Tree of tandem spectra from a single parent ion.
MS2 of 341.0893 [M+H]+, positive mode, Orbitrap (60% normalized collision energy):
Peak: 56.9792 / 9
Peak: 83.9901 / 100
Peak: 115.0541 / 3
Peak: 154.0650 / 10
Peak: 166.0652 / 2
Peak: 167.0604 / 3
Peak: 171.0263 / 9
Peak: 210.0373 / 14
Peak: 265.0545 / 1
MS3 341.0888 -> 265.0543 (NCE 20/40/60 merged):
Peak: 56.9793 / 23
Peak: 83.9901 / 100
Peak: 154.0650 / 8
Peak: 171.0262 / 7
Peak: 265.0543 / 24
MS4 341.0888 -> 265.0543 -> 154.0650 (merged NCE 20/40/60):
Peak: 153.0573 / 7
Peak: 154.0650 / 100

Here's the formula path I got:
C17H17N4S2+ -(C3H8S)-> C14H9N4S+
Chemical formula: C17H16N4S2. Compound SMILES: CCCSCc1nnc2sc(-c3cccc4ccccc34)nn12.
